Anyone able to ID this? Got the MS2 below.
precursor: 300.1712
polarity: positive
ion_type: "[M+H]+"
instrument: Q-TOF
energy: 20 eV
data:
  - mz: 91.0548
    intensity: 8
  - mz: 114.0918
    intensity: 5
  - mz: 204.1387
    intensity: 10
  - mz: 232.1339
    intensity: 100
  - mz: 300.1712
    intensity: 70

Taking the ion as [M+H]+, the neutral mass is 300.1712 - 1.0073 = 299.1639 Da.
My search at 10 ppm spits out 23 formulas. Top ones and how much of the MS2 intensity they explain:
C17H21N3O2 +1.8 ppm, 100%
C12H22ClN7 +4.7 ppm, 96%
C10H26N3O5P +9.7 ppm, 94%
Of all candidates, C17H21N3O2 explains the product ions best (+1.8 ppm, RDBE 9).
Explained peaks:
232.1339 C14H18NO2+, loss of C3H4N2
204.1387 C13H18NO+, loss of C4H4N2O
114.0918 C6H12NO+, loss of C11H10N2O
91.0548 C7H7+, loss of C10H15N3O2; benzyl/tropylium
Structural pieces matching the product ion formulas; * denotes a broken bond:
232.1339 *Cc1ccc(C(=O)N2CCOCC(C)C2)cc1
114.0918 *N1CCOCC(C)C1
91.0548 *Cc1ccc(*)cc1
It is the C17H21N3O2 compound drawn as CC1COCCN(C(=O)c2ccc(Cn3ccnc3)cc2)C1.
